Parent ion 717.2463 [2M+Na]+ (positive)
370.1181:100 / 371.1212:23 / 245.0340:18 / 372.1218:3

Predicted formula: C17H18FN3O4. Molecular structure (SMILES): O=C(Cn1cnc2ccc(F)cc2c1=O)NC1(C(=O)O)CCCCC1. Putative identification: 1-[2-(6-fluoro-4-oxo-3,4-dihydroquinazolin-3-yl)acetamido]cyclohexane-1-carboxylic acid. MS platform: Bruker timsTOF Pro 2. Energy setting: 40 eV. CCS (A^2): 250.1.
